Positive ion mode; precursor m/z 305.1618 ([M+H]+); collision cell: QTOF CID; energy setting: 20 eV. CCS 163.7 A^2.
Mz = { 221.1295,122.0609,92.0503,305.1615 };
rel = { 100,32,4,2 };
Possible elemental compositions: C7H22ClFN8O2 (+2.3 ppm), C15H20N4O3 (+3.2 ppm), C13H17FN8 (-4.9 ppm), C9H21N8O2P (+6.6 ppm), C10H18F2N8O (-8.7 ppm); 22 CHNOPSFCl formulas within 10 ppm
What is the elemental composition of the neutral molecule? C15H20N4O3
Annotated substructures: methoxy, tertiary amine, pyridine, morpholine
Write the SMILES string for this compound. COc1ncccc1CN1CCOC(C)C1c1nc(C)no1
